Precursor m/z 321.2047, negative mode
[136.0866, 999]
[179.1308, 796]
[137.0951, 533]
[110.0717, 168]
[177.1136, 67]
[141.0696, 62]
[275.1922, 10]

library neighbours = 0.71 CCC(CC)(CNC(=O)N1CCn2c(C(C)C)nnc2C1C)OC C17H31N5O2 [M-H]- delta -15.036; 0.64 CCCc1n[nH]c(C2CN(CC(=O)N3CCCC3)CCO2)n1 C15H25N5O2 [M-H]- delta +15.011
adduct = [M-H]-
formula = C15H26N6O2
smiles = CC(NC(=O)N1CCn2c(C(C)C)nnc2C1C)C(=O)N(C)C
instrument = Bruker timsTOF Pro 2
collision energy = 40 eV
ccs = 191.2
